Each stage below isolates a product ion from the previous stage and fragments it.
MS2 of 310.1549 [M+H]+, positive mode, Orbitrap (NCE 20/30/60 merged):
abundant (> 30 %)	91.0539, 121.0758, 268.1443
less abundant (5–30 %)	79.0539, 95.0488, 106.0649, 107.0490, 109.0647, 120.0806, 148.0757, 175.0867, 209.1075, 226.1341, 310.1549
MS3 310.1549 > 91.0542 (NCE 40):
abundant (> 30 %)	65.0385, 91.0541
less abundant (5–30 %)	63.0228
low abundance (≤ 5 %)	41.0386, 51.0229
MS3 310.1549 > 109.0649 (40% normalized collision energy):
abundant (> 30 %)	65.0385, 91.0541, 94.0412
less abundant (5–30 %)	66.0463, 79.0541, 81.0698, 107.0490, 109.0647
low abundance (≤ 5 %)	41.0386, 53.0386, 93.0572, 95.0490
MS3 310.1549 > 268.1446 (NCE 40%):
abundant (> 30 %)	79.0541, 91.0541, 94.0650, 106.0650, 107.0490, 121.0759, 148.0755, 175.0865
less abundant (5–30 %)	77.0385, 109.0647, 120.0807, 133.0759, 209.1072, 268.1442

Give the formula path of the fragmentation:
C18H20N3O2+ -(C11H13N3O2)-> C7H7+
C18H20N3O2+ -(C2H2O)-> C16H18N3O+
State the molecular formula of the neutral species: C18H19N3O2. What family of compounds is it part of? Organoheterocyclic compounds / Azobenzenes. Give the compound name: Diacetazotol. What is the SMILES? c1(N=Nc2ccccc2C)ccc(N(C(C)=O)C(C)=O)c(C)c1.
